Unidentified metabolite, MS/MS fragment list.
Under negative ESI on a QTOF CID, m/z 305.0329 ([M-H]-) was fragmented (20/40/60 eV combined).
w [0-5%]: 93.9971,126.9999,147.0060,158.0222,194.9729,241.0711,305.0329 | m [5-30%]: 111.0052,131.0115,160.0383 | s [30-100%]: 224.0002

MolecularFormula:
C10H9F3N4O2S
Functional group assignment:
sulfonamide; benzene ring; aryl fluoride
Deduced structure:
CN(Cc1nnc[nH]1)S(=O)(=O)c1cc(F)c(F)c(F)c1
